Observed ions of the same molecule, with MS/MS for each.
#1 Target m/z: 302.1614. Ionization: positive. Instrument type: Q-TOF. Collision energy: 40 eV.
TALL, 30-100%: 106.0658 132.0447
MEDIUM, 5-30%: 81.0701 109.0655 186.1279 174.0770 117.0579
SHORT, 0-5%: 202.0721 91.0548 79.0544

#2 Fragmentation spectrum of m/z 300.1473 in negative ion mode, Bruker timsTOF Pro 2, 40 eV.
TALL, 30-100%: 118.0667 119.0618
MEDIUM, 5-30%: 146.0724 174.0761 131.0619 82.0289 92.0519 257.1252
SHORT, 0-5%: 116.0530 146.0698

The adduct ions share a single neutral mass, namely 301.1541 from 302.1614 as [M+H]+; 301.1546 from 300.1473 as [M-H]-.
Q: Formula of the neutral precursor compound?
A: C15H19N5O2
Q: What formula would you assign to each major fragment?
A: from the [M-H]- precursor, 118.0667 C8H8N-, 116.0530 C8H6N-, 92.0519 C6H6N-, 82.0289 C4H4NO-
Q: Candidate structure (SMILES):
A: O=C(Nc1ccc(Cc2nnn[nH]2)cc1)C1(O)CCCCC1
